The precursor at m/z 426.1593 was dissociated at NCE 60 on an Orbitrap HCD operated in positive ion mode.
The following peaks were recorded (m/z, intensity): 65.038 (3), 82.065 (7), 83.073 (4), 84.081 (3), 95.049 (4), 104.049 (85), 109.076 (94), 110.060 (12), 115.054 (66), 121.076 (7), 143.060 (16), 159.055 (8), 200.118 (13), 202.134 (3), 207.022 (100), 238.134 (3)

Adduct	[M+H]+
Formula	C21H23N5O3S
Fragments	207.022 C9H7N2O2S+; 200.118 C12H14N3+; 159.055 C9H7N2O+; 143.060 C9H7N2+; 121.076 C7H9N2+; 110.060 C6H8NO+; 109.076 C6H9N2+; 82.065 C5H8N+
Rdbe	13
Smiles	Cc1ccc(NC(=O)C2CCCN(S(=O)(=O)c3cnn(-c4ccccc4)c3)C2)nc1
